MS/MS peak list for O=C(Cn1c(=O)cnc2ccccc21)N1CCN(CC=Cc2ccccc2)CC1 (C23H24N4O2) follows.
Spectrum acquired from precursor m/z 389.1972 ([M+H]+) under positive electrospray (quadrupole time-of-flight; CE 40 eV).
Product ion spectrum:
• (117.0704,100)
• (115.0547,17)
• (91.0547,6)
• (159.0559,4)
• (131.0609,4)
• (187.0506,3)
